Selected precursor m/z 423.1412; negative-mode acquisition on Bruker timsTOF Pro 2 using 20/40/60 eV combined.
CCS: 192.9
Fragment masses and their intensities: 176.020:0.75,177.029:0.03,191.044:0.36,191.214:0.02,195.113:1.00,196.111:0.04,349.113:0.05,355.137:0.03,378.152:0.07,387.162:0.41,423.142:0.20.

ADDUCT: [M+Cl]-
NEUTRAL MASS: 388.1722
PRECURSOR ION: C17H23ClF3N4O3-
FRAGMENTS: 387.162 C17H22F3N4O3-, 195.113 C10H15N2O2-, 191.044 C7H6F3N2O-
NEUTRAL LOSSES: ClH (hydrogen chloride) to 387.162
FORMULA: C17H23F3N4O3
RDBE: 7
SMILES: C(F)(F)(F)c1cc(OC)c(NC(=O)NCCC(=O)NC2CCCCC2)cn1
